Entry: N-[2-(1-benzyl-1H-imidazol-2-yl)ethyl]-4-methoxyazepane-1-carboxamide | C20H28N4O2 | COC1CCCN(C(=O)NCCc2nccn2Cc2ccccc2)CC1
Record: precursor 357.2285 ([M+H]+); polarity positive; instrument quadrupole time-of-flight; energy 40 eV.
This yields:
strong (>30%): 91.055 228.114
medium (5-30%): 98.097
weak (<5%): 130.123
CCS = 189.3
